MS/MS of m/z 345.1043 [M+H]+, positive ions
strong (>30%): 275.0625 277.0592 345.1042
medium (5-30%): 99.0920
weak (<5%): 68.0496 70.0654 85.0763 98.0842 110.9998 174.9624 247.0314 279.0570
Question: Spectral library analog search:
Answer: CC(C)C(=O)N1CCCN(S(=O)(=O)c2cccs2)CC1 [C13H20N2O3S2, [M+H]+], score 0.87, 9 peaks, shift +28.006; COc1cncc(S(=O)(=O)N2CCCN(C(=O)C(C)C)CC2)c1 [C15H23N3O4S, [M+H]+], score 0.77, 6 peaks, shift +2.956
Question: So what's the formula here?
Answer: C15H21ClN2O3S
Question: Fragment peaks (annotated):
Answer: 275.0625 C11H16ClN2O2S+, 174.9624 C6H4ClO2S+, 99.0920 C5H11N2+
Question: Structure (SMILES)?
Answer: CC(C)C(=O)N1CCCN(S(=O)(=O)c2ccccc2Cl)CC1
Question: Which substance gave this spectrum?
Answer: 1-[4-(2-chlorobenzenesulfonyl)-1,4-diazepan-1-yl]-2-methylpropan-1-one
Question: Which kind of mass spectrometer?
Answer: Bruker timsTOF Pro 2
Question: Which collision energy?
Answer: stepped 20/40/60 eV
Question: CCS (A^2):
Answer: 169.8
